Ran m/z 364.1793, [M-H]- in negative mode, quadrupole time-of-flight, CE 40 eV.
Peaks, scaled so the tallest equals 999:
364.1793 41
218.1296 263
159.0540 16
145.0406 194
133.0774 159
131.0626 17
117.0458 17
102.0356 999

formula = C20H23N5O2
smiles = CC(C)NC(=O)c1cnn2c1CC(CNC(=O)c1ccc(C#N)cc1)CC2
